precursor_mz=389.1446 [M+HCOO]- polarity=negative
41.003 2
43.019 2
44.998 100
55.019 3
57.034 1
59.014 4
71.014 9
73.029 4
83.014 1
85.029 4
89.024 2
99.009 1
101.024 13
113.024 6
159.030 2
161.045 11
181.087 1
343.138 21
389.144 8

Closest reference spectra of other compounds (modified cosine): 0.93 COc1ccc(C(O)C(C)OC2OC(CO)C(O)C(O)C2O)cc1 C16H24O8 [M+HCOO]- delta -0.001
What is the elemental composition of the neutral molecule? C16H24O8
Annotate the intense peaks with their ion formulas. 161.045 C6H9O5-, 113.024 C5H5O3-, 101.024 C4H5O3-, 85.029 C4H5O2-, 73.029 C3H5O2-, 71.014 C3H3O2-, 59.014 C2H3O2-, 44.998 CHO2-
Contained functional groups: alcohol, methoxy, glycoside, benzene ring
Resolved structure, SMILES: C(C)(O)C(OC1OC(CO)C(O)C(O)C1O)c1ccc(OC)cc1
Instrument: Orbitrap ID-X, MSn scans merged into one pseudo-MS2
CE: NCE 15/20/40/60 merged
